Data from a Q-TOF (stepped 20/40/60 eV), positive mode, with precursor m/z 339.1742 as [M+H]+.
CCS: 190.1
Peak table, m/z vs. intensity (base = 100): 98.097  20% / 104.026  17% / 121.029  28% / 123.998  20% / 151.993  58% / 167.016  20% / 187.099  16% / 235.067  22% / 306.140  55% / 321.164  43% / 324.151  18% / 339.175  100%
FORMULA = C17H26N2O3S
SMILES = CC1CN(CC(C)(C)O)CCN1C(=O)c1ccc(S(C)=O)cc1
